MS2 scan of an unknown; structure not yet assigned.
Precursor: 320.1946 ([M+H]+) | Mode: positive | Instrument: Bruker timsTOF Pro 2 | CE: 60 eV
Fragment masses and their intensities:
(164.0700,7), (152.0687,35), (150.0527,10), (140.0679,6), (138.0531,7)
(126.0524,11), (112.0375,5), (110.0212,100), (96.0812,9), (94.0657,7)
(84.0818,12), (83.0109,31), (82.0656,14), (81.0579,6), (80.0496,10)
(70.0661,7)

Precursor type [M+H]+; M(neutral) = 320.1946 - 1.0073 = 319.1873 Da.
Taking C15H24F3N3O from the 16 candidates at 10 ppm (+0.6 ppm error, RDBE 4).
Subformula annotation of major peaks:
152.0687 C6H9F3N+, loss of C9H16N2O
150.0527 C6H7F3N+, loss of C9H18N2O
126.0524 C4H7F3N+, loss of C11H18N2O
110.0212 C3H3F3N+, loss of C12H22N2O
84.0818 C5H10N+, loss of C10H15F3N2O
83.0109 C2H2F3+, loss of C13H23N3O
82.0656 C5H8N+, loss of C10H17F3N2O
With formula C15H24F3N3O, the structure that explains the spectrum is c1(CN2CCCN(CC(F)(F)F)CC2)ncc(C(C)(C)C)o1.
